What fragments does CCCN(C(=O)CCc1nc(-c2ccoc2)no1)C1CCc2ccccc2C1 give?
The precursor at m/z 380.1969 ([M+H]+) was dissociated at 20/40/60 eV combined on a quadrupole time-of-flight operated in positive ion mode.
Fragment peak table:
mass:91.055, I:27, label:C7H7+
mass:100.040, I:6
mass:116.063, I:7, label:C9H8+
mass:129.071, I:6, label:C10H9+
mass:131.086, I:100, label:C10H11+
mass:142.087, I:26
mass:163.051, I:5, label:C8H7N2O2+
mass:190.160, I:3, label:C13H20N+
mass:191.046, I:5, label:C9H7N2O3+
mass:250.119, I:23, label:C12H16N3O3+
mass:272.166, I:6
mass:380.198, I:22, label:C22H26N3O3+
